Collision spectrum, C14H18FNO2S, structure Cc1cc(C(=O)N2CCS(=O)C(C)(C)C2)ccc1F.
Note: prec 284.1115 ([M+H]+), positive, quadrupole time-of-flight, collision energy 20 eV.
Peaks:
137.041 100 C8H6FO+
284.111 51 C14H19FNO2S+
130.069 41 C6H12NS+
208.114 32 C12H15FNO+
102.038 10 C4H8NS+
217.053 5
247.066 4 C13H13NO2S+
77.006 2 C2H5OS+
CCS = 162.5
